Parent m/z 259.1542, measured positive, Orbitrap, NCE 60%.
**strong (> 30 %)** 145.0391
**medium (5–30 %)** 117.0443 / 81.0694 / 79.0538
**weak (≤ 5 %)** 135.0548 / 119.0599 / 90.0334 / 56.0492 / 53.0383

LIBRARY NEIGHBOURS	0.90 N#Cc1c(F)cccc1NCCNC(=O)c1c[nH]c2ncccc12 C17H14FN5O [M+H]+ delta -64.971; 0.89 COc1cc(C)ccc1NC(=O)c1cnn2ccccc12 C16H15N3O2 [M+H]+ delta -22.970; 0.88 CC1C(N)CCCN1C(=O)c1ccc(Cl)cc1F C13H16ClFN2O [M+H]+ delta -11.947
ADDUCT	[M+H]+
FORMULA	C14H18N4O
FRAGMENTS	145.0391 C8H5N2O+, 81.0694 C6H9+, 79.0538 C6H7+
SMILES	NC1CCC(NC(=O)c2cnn3ccccc23)CC1
